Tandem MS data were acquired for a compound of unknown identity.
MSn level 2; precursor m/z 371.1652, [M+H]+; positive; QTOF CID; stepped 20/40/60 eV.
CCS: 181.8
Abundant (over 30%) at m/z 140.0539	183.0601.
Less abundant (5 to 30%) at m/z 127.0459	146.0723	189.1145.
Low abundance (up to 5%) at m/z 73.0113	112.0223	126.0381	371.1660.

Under [M+H]+, neutral M equals 371.1652 - 1.0073 = 370.1579 Da.
Of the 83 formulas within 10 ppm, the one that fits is C18H22N6OS (+0.9 ppm, RDBE 11).
Assign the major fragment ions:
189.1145 C10H13N4+, loss of C8H10N2OS
183.0601 C8H11N2OS+, loss of C10H12N4
146.0723 C8H8N3+, loss of C10H15N3OS
140.0539 C7H10NS+, loss of C11H13N5O
127.0459 C6H9NS+, loss of C12H14N5O
126.0381 C6H8NS+, loss of C12H15N5O
112.0223 C5H6NS+, loss of C13H17N5O
Structure: Cc1cnc(C(C)CNC(=O)N2CCN(c3ccc(C#N)cn3)CC2)s1 (C18H22N6OS).
The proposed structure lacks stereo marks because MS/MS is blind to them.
